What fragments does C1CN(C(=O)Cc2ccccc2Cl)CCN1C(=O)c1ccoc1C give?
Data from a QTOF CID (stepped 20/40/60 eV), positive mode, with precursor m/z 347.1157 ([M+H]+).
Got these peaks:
109.0293: 1.00, 125.0160: 0.21, 195.1137: 0.09, 347.1159: 0.10
Collision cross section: 180.8
